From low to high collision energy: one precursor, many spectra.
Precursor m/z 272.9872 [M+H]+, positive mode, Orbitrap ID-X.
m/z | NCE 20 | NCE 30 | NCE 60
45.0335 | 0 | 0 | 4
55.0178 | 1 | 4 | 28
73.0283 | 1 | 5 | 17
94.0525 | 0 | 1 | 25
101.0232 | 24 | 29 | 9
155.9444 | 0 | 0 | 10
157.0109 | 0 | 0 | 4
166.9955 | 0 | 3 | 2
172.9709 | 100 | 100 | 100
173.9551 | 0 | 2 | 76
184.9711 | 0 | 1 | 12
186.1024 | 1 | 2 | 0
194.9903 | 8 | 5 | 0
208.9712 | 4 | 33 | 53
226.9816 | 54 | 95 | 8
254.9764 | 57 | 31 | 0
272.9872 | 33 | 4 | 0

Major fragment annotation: 254.9764 C9H8BrN2O2+; 226.9816 C8H8BrN2O+; 208.9712 C8H6BrN2+; 184.9711 C6H6BrN2+; 172.9709 C5H6BrN2+; 101.0232 C4H5O3+; 94.0525 C5H6N2+; 73.0283 C3H5O2+. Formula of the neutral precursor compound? C9H9BrN2O3. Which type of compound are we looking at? Organonitrogen compounds / N-arylamides. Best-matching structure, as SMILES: O=C(O)CCC(=O)Nc1ccc(Br)cn1. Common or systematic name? Bikinin.
